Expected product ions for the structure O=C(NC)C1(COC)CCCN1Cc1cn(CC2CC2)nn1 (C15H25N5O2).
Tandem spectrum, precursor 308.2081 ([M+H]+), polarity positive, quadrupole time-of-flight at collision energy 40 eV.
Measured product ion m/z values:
77.039:10[C6H5+] 79.055:19[C6H7+] 80.050:6[C5H6N+] 81.070:6[C6H9+] 82.066:15[C5H8N+] 84.081:6[C5H10N+] 91.055:3[C7H7+] 93.058:11[C6H7N+] 98.061:4[C5H8NO+] 108.081:9[C7H10N+] 110.061:2[C6H8NO+] 113.084:4 114.092:100[C6H12NO+] 120.082:7[C8H10N+] 123.092:3[C7H11N2+] 135.092:8[C8H11N2+] 163.098:3[C8H11N4+] 189.139:3 217.145:2[C12H17N4+] 249.172:13[C13H21N4O+]
CCS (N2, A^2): 175.7
